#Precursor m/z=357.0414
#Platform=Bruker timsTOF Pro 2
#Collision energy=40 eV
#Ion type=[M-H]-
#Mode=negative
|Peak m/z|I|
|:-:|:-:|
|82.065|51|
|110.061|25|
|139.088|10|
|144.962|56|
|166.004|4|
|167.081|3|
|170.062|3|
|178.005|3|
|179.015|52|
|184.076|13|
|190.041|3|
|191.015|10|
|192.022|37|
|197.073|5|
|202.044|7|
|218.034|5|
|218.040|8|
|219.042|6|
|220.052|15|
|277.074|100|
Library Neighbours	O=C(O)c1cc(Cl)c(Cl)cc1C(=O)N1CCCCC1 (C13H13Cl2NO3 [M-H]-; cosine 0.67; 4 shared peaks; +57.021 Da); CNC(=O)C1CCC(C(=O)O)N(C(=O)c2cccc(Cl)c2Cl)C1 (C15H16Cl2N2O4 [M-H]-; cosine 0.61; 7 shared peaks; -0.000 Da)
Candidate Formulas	C15H16Cl2N2O4 (-0.1 ppm), C10H15FN2O9S (+1.2 ppm), C8H18ClF2N2O7P (-6.0 ppm); 151 CHNOPSFCl formulas within 10 ppm
Formula	C15H16Cl2N2O4
Smiles	CNC(=O)C1CCC(C(=O)O)N(C(=O)c2cc(Cl)ccc2Cl)C1
Name	(2S,5S)-1-(2,5-dichlorobenzoyl)-5-(methylcarbamoyl)piperidine-2-carboxylic acid
